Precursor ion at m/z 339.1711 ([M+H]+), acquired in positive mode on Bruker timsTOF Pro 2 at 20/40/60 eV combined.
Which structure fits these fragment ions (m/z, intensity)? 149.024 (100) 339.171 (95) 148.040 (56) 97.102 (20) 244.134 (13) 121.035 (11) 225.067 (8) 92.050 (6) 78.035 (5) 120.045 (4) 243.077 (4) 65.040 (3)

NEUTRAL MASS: 338.1630
PRECURSOR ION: C20H23N2O3+
FRAGMENTS: 149.024 C8H5O3+; 148.040 C8H6NO2+; 97.102 C7H13+
FORMULA: C20H22N2O3
RDBE: 11
GROUPS: amide; benzene ring; pyridine
SMILES: O=C(c1cccc2c1OCO2)N(CC1CCCCC1)c1ccccn1
